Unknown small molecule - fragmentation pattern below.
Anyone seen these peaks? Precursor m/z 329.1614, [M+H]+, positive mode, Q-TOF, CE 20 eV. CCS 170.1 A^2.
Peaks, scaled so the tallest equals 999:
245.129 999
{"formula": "C17H20N4O3", "smiles": "Cc1noc(C2C(C)OCCN2CCOc2ccccc2C#N)n1"}
